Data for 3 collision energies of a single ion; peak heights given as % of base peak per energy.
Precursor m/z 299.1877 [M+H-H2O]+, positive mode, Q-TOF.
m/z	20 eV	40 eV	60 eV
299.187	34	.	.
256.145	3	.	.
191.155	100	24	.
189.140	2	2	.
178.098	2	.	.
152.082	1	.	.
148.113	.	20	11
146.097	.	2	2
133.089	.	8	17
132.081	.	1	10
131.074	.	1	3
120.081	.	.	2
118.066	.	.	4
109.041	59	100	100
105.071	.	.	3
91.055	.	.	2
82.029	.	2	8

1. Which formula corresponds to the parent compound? C17H24N4O2
2. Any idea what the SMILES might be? Cc1cccc2[nH]c(CNC(=O)N3CCCC3C(C)(C)O)nc12
3. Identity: 2-(2-hydroxypropan-2-yl)-N-[(4-methyl-1H-1,3-benzodiazol-2-yl)methyl]pyrrolidine-1-carboxamide
